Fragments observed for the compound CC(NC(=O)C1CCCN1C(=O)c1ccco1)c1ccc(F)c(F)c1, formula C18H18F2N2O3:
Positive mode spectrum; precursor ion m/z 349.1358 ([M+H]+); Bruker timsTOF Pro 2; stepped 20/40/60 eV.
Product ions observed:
164.0714 999
95.0137 819
192.0662 226 C10H10NO3+
141.0518 138 C8H7F2+
101.0393 42
121.0455 23
